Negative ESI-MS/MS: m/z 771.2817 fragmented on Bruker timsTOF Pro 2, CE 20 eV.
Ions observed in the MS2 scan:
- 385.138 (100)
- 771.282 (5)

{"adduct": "[2M-H]-", "neutral_mass": "386.1453", "formula": "C18H21F3N2O4"}
